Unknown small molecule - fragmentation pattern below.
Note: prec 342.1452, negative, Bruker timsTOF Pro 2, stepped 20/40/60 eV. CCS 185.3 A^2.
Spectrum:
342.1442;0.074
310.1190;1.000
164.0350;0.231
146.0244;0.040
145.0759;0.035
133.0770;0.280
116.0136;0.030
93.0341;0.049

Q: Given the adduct [M-H]-, what is the neutral mass? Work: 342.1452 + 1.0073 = 343.1525 Da.
51 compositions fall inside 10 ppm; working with C18H21N3O4 (-2.1 ppm; RDBE 10).
The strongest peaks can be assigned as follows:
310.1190 C17H16N3O3-, loss of methanol (CH4O)
164.0350 C8H6NO3-, loss of C10H14N2O
146.0244 C8H4NO2-, loss of C10H16N2O2
145.0759 C9H9N2-, loss of C9H11NO4
133.0770 C8H9N2-, loss of C10H11NO4
116.0136 C7H2NO-, loss of C11H18N2O3
93.0341 C6H5O-, loss of C12H15N3O3
Substructures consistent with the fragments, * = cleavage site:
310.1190 *C1CC(c2nc(C)c(C)[nH]2)N(C(=O)c2ccc3c(c2)OCO3)C1
164.0350 *N(*)C(=O)c1ccc2c(c1)OCO2
Formula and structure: C18H21N3O4; c1cc(C(=O)N2CC(OC)CC2c2nc(C)c(C)[nH]2)cc2c1OCO2
